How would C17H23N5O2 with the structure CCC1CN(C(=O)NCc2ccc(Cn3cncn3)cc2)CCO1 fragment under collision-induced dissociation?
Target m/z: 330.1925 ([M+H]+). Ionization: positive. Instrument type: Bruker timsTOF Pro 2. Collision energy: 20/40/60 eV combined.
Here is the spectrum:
#mz,Abund,ion
70.029,12,C3H4NO+
74.060,8,C3H8NO+
91.054,7,C7H7+
98.097,5,C6H12N+
116.107,97,C6H14NO+
118.065,3,C8H8N+
142.087,11,C7H12NO2+
146.061,26,C9H8NO+
261.160,100,C15H21N2O2+
Collision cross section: 178.4
